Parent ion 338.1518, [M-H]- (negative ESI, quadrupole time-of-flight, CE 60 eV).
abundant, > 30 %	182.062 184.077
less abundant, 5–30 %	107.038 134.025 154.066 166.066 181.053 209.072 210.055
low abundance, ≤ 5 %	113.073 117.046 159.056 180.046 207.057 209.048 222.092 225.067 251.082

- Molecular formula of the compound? C19H21N3O3
- What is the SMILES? COc1ccccc1Nc1ccccc1C(=O)NC1CCC(=O)NC1
